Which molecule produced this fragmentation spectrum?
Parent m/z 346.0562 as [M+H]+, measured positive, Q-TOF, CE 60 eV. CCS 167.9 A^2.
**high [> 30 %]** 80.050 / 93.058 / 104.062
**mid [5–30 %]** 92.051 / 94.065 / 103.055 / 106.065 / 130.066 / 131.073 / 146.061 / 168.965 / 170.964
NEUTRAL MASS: 345.0477
FRAGMENTS: 168.965 C7H6Br+, 146.061 C9H8NO+, 130.066 C9H8N+, 106.065 C7H8N+, 94.065 C6H8N+, 93.058 C6H7N+, 92.051 C6H6N+, 80.050 C5H6N+
FORMULA: C16H16BrN3O
GROUPS: lactam; tertiary amine; benzene ring; pyridine; piperazine; aryl bromide
SMILES: O=C1NCCN(Cc2ccncc2)C1c1ccccc1Br
NAME: 3-(2-bromophenyl)-4-[(pyridin-4-yl)methyl]piperazin-2-one
